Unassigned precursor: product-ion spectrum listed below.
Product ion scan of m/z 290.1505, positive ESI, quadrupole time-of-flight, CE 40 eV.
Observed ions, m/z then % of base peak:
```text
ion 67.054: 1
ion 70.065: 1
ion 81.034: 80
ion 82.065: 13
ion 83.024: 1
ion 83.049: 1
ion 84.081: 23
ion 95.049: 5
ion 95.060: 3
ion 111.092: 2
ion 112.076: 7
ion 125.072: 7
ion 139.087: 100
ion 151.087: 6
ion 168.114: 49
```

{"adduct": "[M+H]+", "neutral_mass": "289.1426", "precursor_ion": "C15H20N3O3+", "fragments": "168.114 C8H14N3O+; 139.087 C7H11N2O+; 81.034 C5H5O+", "diagnostic_ions": "84.081 = tetrahydropyridinium (piperidine type)", "formula": "C15H19N3O3", "rdbe": "8", "groups": "amide, piperidine, furan", "smiles": "Cc1noc(C2CCCN(C(=O)CCc3ccco3)C2)n1"}
